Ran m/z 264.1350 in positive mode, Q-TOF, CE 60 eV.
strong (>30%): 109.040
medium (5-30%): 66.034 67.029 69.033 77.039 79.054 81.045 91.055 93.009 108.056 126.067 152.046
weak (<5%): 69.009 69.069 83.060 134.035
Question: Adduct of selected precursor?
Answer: [M+H]+
Question: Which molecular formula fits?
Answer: C13H17N3O3
Question: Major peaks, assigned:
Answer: 152.046 C6H6N3O2+, 126.067 C5H8N3O+, 109.040 C5H5N2O+, 108.056 C5H6N3+, 93.009 C4HN2O+, 81.045 C4H5N2+, 67.029 C3H3N2+, 66.034 C4H4N+
Question: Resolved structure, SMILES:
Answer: Cc1cc(NC(=O)C2CCOC2C2CC2)nc(=O)[nH]1
